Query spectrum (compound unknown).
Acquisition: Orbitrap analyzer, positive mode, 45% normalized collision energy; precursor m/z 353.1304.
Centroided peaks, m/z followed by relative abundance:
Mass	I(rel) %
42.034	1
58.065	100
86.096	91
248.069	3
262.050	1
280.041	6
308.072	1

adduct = [M+H]+
formula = C18H19F3N2S
class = Phenothiazines
smiles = CN(C)CCCN1c2ccccc2Sc2ccc(C(F)(F)F)cc21
name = triflupromazine
